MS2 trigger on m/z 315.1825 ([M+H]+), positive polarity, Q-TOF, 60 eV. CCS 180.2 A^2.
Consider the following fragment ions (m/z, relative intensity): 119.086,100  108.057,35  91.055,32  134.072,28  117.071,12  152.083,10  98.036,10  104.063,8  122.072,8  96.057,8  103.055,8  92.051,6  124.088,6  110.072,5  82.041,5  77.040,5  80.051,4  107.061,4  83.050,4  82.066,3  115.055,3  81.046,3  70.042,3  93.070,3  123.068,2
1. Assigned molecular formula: C17H22N4O2
2. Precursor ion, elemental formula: C17H23N4O2+
3. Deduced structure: C(NC(=O)Cc1ccc(C)c(C)c1)C1CCC(c2ncn[nH]2)O1
